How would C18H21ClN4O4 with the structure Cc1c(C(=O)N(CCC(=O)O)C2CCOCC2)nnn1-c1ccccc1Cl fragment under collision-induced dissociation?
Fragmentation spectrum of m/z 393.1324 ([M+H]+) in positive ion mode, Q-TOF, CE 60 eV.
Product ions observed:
strong: m/z 152.027 164.027 192.022
medium: m/z 111.000 [C6H4Cl+] 128.050 130.066 131.074 151.019 179.038 210.032
weak: m/z 101.039 137.016 180.046 193.053 194.037 221.048
